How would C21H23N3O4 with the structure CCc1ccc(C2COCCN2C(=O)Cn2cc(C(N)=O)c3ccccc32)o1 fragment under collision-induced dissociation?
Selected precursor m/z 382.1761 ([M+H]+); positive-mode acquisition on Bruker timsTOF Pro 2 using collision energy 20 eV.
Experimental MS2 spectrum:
       m/z  abundance
  121.0654         48
  130.0657         17
  137.0599          6
  139.0757          8
  173.0717         26
  201.1031         53
  215.1187          9
  227.0822         78
  229.0981         16
  243.1136         98
  244.1096         78
  269.0922         14
  272.1039         10
  286.1194        100
  365.1500         23
  382.1766         16
CCS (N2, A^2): 194.3
